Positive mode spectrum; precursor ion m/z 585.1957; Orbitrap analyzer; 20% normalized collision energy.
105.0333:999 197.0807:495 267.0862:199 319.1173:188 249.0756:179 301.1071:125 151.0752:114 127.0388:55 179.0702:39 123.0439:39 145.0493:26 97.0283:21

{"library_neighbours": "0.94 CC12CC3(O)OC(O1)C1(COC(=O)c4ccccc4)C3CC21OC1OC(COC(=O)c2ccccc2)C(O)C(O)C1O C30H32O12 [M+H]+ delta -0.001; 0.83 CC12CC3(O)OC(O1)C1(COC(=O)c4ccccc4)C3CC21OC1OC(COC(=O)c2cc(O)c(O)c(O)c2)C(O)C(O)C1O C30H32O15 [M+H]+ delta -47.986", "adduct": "[M+H]+", "neutral_mass": "584.1894", "candidate_formulas": "C30H32O12 (-1.6 ppm), C25H40ClF2N2O3PS2 (+1.7 ppm), C18H29F5N6O10 (+3.2 ppm); 364 CHNOPSFCl formulas within 5 ppm", "formula": "C30H32O12", "precursor_ion": "C30H33O12+", "diagnostic_ions": "105.0333 = benzoyl", "class": "Lipids and lipid-like molecules > Prenol lipids", "np_class": "Terpenoids; Monoterpenoids; Pinane monoterpenoids", "name": "Benzoylalbiflorin", "smiles": "CC12CC(O)C3CC1(OC1OC(COC(=O)c4ccccc4)C(O)C(O)C1O)C3(COC(=O)c1ccccc1)C(=O)O2"}
